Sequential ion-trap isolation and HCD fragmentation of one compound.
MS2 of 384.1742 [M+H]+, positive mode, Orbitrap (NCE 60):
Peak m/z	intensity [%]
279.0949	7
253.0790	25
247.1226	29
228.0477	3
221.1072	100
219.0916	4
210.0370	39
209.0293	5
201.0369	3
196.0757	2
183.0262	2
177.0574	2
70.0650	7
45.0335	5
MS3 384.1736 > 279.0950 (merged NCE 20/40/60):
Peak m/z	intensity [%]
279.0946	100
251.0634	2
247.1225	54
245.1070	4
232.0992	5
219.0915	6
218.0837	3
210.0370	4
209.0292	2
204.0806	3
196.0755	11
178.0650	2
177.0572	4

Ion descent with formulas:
C21H26N3O2S+ -(C4H11NO2)-> C17H15N2S+
Formula: C21H25N3O2S
Name: quetiapine
Smiles: OCCOCCN1CCN(C2=Nc3ccccc3Sc3ccccc32)CC1
